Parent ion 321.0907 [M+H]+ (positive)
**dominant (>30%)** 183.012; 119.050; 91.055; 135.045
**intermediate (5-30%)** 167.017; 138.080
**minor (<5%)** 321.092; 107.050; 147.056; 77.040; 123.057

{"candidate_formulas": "C15H16N2O4S (+1.1 ppm), C14H21ClO4S (-4.6 ppm), C11H16N2O9 (-6.7 ppm), C14H19F2O2PS (+7.1 ppm); 78 CHNOPSFCl formulas within 10 ppm", "formula": "C15H16N2O4S", "fragments": "183.012 C8H7O3S+, 167.017 C8H7O2S+, 138.080 C7H10N2O+, 119.050 C8H7O+, 107.050 C7H7O+, 91.055 C7H7+", "name": "N-(5-cyclopropyl-3-methyl-1,2-oxazol-4-yl)-2,3-dihydro-1-benzofuran-5-sulfonamide", "smiles": "Cc1noc(C2CC2)c1NS(=O)(=O)c1ccc2c(c1)CCO2", "instrument": "Bruker timsTOF Pro 2", "collision_energy": "20/40/60 eV combined", "ccs": "172.6"}
